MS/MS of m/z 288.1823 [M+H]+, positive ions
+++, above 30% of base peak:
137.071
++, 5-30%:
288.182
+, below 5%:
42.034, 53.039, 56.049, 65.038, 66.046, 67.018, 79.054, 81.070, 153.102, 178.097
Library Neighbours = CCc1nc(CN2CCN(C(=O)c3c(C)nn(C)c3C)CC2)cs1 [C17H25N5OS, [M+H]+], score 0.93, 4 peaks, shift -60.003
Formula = C15H21N5O
Groups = amide, pyridine, pyrazole
Smiles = c1ccc(CNC(=O)c2c(C)nn(C)c2C)nc1N(C)C
Instrument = Orbitrap ID-X, MSn scans merged into one pseudo-MS2
Collision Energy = NCE 20/30/40/60 merged
